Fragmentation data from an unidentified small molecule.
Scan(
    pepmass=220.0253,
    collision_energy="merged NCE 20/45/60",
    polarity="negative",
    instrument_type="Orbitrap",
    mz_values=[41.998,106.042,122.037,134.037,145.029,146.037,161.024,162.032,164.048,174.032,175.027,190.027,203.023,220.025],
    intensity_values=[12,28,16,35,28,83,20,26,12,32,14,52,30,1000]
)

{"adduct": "[M-H]-", "formula": "C10H7NO5", "name": "7-Hydroxy-4-methyl-8-nitrocoumarin", "smiles": "Cc1cc(=O)oc2c([N+](=O)[O-])c(O)ccc12"}
